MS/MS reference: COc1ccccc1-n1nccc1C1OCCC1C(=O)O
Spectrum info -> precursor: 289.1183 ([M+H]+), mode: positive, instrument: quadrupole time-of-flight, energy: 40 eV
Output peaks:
160.0652 ... 100 [C9H8N2O+]; 171.0578 ... 27 [C10H7N2O+]; 175.0869 ... 67 [C10H11N2O+]; 183.0918 ... 36 [C12H11N2+]; 184.0707 ... 43; 185.0737 ... 52 [C11H9N2O+]; 197.0710 ... 43 [C12H9N2O+]; 198.0819 ... 39; 199.0865 ... 45 [C12H11N2O+]; 210.0787 ... 50 [C13H10N2O+]; 211.0867 ... 94 [C13H11N2O+]; 225.1017 ... 31 [C14H13N2O+]
Ion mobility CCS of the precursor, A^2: 159.6
